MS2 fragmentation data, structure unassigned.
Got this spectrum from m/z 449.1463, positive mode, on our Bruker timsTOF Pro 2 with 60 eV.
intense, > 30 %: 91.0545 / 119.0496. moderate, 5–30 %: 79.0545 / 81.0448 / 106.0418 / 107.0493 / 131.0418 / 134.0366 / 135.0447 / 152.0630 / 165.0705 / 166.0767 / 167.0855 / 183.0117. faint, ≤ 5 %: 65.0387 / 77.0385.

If [M+H]+ is correct, the neutral compound is 449.1463 - 1.0073 = 448.1390 Da.
Accurate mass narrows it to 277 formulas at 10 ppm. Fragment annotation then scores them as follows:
C21H20ClF3N6 0.0 ppm, 100%
C16H20N10O4S +0.1 ppm, 100%
C24H24N4OS2 -0.3 ppm, 100%
C21H22F2N4O3S +2.1 ppm, 100%
Both C21H22F2N4O3S and C21H20ClF3N6 account for the product ions equally. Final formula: C21H22F2N4O3S (+2.1 ppm, RDBE 12).
Peak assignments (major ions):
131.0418 C5H5F2N2+, loss of C16H18N2O3S
119.0496 C8H7O+, loss of C13H16F2N4O2S
91.0545 C7H7+, loss of C14H16F2N4O3S; benzyl/tropylium
81.0448 C4H5N2+, loss of C17H18F2N2O3S
79.0545 C6H7+, loss of C15H16F2N4O3S
Record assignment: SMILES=C(=O)(c1cc(S(=O)(=O)NCc2ccccc2)ccc1C)N(C)Cc1nccn1C(F)F; formula=C21H22F2N4O3S
